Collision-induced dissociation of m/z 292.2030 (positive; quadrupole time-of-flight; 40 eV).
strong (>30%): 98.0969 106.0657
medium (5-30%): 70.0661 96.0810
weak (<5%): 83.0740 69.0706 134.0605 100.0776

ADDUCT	[M+H]+
FORMULA	C16H25N3O2
SMILES	CN1CCC(N(CCO)C(=O)CCc2ccncc2)CC1
